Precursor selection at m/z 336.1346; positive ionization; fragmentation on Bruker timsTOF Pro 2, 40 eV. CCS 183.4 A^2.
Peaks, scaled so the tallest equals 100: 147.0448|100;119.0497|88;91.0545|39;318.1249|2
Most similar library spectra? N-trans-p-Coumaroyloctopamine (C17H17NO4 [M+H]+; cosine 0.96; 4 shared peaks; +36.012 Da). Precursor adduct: [M+H]+. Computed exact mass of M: 335.1270. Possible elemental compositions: C19H17N3O3 (+1.0 ppm), C14H23F2N3S2 (-8.4 ppm), C11H18FN5O6 (+9.6 ppm); 60 CHNOPSFCl formulas within 10 ppm. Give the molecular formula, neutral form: C19H17N3O3. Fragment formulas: 147.0448 C9H7O2+, 119.0497 C8H7O+, 91.0545 C7H7+. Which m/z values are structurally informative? 91.0545 = benzyl/tropylium. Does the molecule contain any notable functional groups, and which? amide, benzene ring, pyrimidine. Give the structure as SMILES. CN(Cc1nc2ccccc2c(=O)[nH]1)C(=O)c1ccc2c(c1)COC2.
